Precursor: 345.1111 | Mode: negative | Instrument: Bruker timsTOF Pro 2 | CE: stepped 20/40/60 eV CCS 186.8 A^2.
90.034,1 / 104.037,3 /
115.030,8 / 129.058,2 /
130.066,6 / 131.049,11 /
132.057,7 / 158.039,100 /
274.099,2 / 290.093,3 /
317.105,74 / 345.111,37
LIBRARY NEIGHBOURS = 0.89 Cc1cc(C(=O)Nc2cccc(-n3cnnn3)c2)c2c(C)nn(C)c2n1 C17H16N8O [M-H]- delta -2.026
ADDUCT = [M-H]-
CANDIDATE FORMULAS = C10H16ClFN10O (+0.8 ppm), C18H14N6O2 (+1.6 ppm), C8H21ClFN8O2P (-4.0 ppm), C14H19F5O4 (-5.7 ppm); 89 CHNOPSFCl formulas within 10 ppm
FORMULA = C18H14N6O2
FRAGMENTS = 130.066 C9H8N-, 115.030 C7H3N2-, 104.037 C6H4N2-
GROUPS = amide, benzene ring, pyridine, furan
SMILES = Cc1nc(-c2ccco2)ccc1C(=O)Nc1cccc(-n2cnnn2)c1
